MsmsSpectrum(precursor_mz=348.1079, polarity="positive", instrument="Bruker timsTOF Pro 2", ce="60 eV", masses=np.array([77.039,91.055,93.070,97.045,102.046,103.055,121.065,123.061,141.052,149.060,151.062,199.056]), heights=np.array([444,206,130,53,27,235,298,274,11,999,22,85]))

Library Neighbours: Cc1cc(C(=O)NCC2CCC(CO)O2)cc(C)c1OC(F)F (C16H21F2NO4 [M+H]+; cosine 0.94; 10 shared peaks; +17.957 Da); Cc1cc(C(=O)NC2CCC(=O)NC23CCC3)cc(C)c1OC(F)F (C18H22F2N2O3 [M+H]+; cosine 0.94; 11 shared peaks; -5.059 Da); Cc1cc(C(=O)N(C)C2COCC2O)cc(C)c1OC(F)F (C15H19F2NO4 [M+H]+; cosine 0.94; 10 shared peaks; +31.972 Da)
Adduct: [M+H]+
Formula: C15H19F2NO4S
Precursor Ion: C15H20F2NO4S+
Groups: amide; sulfone; benzene ring
Smiles: FC(F)Oc1c(C)cc(C(=O)N2CCS(=O)(=O)C(C)C2)cc1C
